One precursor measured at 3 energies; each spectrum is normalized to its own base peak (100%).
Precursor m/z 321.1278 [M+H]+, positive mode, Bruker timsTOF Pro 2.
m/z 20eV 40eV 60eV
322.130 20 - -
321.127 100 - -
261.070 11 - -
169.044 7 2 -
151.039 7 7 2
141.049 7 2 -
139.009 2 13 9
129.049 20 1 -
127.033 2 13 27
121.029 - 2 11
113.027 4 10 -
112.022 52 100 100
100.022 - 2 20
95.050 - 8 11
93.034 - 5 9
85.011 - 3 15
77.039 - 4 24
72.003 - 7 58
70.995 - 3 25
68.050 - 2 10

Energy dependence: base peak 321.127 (C16H21N2O3S+) at low CE -> 112.022 (C5H6NS+) at high CE.
Annotate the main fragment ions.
261.070 C13H13N2O2S+; 139.009 C6H5NOS+; 129.049 C5H9N2S+; 127.033 C5H7N2S+; 121.029 C7H5O2+; 112.022 C5H6NS+; 100.022 C4H6NS+; 95.050 C6H7O+
Anyone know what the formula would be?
C16H20N2O3S
Translate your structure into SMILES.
CCCOc1ccccc1OCC(=O)NCc1nc(C)cs1
